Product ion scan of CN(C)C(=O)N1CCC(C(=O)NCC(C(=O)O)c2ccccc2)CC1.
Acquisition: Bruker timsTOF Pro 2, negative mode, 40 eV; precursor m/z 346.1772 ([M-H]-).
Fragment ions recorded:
Peak m/z,Int.,annotation
80.0508,53,C5H6N-
87.0564,55,C3H7N2O-
110.0612,65,C6H8NO-
153.0665,65,C7H9N2O2-
155.1182,118,C8H15N2O-
180.1137,57,C9H14N3O-
198.1243,1000,C9H16N3O2-
